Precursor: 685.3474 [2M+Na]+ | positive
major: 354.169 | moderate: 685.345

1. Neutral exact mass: 331.1784
2. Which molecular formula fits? C19H25NO4
3. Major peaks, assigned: 354.169 C19H25NNaO4+
4. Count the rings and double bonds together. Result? 8
5. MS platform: Bruker timsTOF Pro 2
6. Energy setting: 20 eV
7. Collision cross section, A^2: 254.9
